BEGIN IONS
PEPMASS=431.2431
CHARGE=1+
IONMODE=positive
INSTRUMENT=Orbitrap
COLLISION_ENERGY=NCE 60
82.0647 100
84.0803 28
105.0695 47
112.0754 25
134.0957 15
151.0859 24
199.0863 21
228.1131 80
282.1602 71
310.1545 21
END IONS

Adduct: [M+H]+
Candidate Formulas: C26H30N4O2 (-2.4 ppm), C20H35ClN4O4 (+2.7 ppm), C24H29F3N4 (+3.2 ppm); 51 CHNOPSFCl formulas within 5 ppm
Formula: C26H30N4O2
Fragments: 282.1602 C17H20N3O+, 228.1131 C13H14N3O+, 105.0695 C8H9+, 84.0803 C5H10N+, 82.0647 C5H8N+
Diagnostic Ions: 84.0803 = tetrahydropyridinium (piperidine type)
Smiles: Cc1cc(C)cc(Oc2cc(N3CCC(C(=O)NCCc4ccccc4)CC3)ncn2)c1
